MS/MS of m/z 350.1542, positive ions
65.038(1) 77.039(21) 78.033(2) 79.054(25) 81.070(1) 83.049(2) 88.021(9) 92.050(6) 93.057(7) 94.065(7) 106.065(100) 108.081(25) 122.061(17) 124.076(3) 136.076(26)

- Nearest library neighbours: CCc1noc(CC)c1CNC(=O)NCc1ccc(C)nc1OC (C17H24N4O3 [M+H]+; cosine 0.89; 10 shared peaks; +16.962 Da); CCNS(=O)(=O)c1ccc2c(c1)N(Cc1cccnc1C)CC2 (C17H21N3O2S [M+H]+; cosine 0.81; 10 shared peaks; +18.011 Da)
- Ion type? [M+H]+
- Which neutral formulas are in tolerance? C17H20F5NO (+1.2 ppm), C17H23N3O3S (+2.6 ppm), C15H25FNO5P (+4.3 ppm), C10H24FN3O9 (-7.8 ppm), C16H22F3NO4 (-9.1 ppm); 61 CHNOPSFCl formulas within 10 ppm
- From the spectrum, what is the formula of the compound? C17H23N3O3S
- Formula, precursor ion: C17H24N3O3S+
- Main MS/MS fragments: 136.076 C8H10NO+, 122.061 C7H8NO+, 108.081 C7H10N+, 106.065 C7H8N+, 77.039 C6H5+
- Structure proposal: c1(OC)nc(C)ccc1CNC(=O)C1CSCN1C(=O)C1CCC1
- Give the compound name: 3-cyclobutanecarbonyl-N-[(2-methoxy-6-methylpyridin-3-yl)methyl]-1,3-thiazolidine-4-carboxamide
- Instrument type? Bruker timsTOF Pro 2
- CE: 60 eV
- CCS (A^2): 177.2
